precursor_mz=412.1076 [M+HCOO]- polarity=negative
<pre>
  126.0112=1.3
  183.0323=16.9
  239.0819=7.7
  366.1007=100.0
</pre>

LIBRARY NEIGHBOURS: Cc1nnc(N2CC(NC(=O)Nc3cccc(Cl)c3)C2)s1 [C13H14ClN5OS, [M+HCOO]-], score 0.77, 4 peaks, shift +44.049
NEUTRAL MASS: 367.1088
FORMULA: C20H18ClN3O2
GROUPS: amide, benzene ring, pyridine, aryl chloride
NAME: N-{[(4-chlorophenyl)carbamoyl]methyl}-3-(quinolin-2-yl)propanamide
SMILES: O=C(CCc1ccc2ccccc2n1)NCC(=O)Nc1ccc(Cl)cc1
INSTRUMENT: Orbitrap ID-X
COLLISION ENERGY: NCE 20
